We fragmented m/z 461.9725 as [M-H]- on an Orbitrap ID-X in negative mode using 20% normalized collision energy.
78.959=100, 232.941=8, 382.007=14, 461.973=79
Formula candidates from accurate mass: C19H11Cl2N3O5S (+0.3 ppm), C17H7ClFN5O6S (+1.8 ppm), C15H9ClF6NO5P (-2.9 ppm); 165 CHNOPSFCl formulas within 5 ppm. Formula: C15H9ClF6NO5P. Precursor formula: C15H8ClF6NO5P-. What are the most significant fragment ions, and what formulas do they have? 382.007 C14H7F6NO3P-; 232.941 C7H3ClO5P-; 78.959 O3P-. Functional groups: amide, phosphate, benzene ring, trifluoromethyl, aryl chloride. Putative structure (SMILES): O=C(Nc1cc(C(F)(F)F)cc(C(F)(F)F)c1)c1cc(Cl)ccc1OP(=O)(O)O.
